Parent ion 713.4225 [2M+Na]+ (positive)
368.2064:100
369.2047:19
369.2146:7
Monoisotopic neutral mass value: 345.2165. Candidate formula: C18H27N5O2. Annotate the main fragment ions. 368.2064 C18H27N5NaO2+. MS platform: Bruker timsTOF Pro 2. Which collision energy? 40 eV. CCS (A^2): 263.2.
